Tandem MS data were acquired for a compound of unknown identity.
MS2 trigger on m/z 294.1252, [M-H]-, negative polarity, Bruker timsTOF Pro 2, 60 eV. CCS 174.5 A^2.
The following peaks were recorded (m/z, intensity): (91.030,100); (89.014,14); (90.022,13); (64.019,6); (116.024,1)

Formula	C17H17N3O2
Smiles	N#Cc1ccc(C(=O)NCC2CCOC2c2ccccc2)[nH]1
